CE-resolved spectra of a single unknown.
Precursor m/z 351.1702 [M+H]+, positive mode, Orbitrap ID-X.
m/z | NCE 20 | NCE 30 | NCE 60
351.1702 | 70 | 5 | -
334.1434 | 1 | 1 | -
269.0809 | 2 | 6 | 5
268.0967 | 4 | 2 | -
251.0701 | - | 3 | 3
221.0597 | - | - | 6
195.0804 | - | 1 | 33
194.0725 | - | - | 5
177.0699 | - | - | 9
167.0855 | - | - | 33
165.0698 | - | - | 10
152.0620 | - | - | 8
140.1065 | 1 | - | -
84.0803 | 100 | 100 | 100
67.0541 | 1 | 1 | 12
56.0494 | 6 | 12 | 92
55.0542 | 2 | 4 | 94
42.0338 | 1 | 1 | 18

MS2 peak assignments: 195.0804 C14H11O+, 167.0855 C13H11+, 84.0803 C5H10N+, 67.0541 C5H7+, 56.0494 C3H6N+, 55.0542 C4H7+, 42.0338 C2H4N+. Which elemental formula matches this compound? C21H22N2O3. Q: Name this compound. 7-(2-methoxyphenyl)-N-(piperidin-4-yl)-1-benzofuran-2-carboxamide. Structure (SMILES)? COc1ccccc1-c1cccc2cc(C(=O)NC3CCNCC3)oc12.
